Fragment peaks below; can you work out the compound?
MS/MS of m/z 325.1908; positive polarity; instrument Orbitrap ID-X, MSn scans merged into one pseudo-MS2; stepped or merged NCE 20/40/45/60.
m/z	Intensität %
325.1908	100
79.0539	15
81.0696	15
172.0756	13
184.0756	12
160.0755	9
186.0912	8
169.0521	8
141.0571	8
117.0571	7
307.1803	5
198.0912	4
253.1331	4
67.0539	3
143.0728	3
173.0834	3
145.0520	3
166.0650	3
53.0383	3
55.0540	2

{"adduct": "[M+H]+", "neutral_mass": "324.1838", "precursor_ion": "C20H25N2O2+", "fragments": "172.0756 C11H10NO+, 81.0696 C6H9+, 79.0539 C6H7+", "formula": "C20H24N2O2", "rdbe": "10", "class": "Alkaloids and derivatives / Cinchona alkaloids", "np_class": "Alkaloids > Tryptophan alkaloids", "groups": "alcohol, methoxy, tertiary amine, benzene ring, pyridine, piperidine", "smiles": "C=CC1CN2CCC1CC2C(O)c1ccnc2ccc(OC)cc12", "main_family": "Rubiaceae"}
